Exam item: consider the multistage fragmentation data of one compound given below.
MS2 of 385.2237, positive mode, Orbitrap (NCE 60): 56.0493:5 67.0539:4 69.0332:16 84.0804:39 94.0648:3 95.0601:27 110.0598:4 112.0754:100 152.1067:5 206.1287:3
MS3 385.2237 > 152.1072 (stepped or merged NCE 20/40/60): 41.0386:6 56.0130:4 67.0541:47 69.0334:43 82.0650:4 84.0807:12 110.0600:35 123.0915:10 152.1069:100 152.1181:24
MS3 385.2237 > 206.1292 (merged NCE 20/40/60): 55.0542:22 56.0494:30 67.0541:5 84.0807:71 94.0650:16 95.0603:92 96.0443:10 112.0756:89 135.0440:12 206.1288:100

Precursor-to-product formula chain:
C21H29N4O3+ -(C12H15N3O2)-> C9H14NO+
C21H29N4O3+ -(C10H13NO2)-> C11H16N3O+
Which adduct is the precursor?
[M+H]+
Molecular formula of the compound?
C21H28N4O3
Inferred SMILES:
c1(NC(=O)C2CCN(C(=O)C3CCN(C(=O)C4CC4)CC3)CC2)ccccn1
